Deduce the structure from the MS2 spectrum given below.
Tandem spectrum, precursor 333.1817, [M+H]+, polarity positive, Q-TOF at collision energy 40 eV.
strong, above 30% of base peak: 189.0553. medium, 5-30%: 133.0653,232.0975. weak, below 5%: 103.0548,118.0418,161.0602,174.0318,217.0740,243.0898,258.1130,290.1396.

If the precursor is [M+H]+, then M = 333.1817 - 1.0073 = 332.1744 Da.
36 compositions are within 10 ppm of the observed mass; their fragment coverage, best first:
C18H24N2O4 +2.5 ppm, 100%
C11H24N8O2S +0.4 ppm, 98%
C16H26F2N2OS +3.1 ppm, 98%
C13H25ClN6O2 +5.0 ppm, 88%
C9H26FN6O4P +2.1 ppm, 82%
Best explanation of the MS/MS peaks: C18H24N2O4 (+2.5 ppm, RDBE 8).
The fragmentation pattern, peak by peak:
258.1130 C15H16NO3+, loss of C3H9NO
232.0975 C13H14NO3+, loss of C5H11NO
189.0553 C11H9O3+, loss of C7H16N2O
133.0653 C9H9O+, loss of C9H16N2O3
103.0548 C8H7+, loss of C10H18N2O4
Verdict: N1(C(=O)c2oc3c(OC)cccc3c2C)CCN(CC(C)O)CC1 (formula C18H24N2O4).
